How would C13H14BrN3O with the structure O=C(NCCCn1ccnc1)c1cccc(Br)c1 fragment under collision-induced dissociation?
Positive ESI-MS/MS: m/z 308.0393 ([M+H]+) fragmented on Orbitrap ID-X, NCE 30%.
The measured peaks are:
mass/charge	182.9440	211.9707	240.0019
I	272	58	999
